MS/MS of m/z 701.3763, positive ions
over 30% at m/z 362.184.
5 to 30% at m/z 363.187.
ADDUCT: [2M+Na]+
FORMULA: C20H25N3O2
FRAGMENTS: 362.184 C20H25N3NaO2+
INSTRUMENT: Bruker timsTOF Pro 2
COLLISION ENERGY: 40 eV
CCS: 279.9
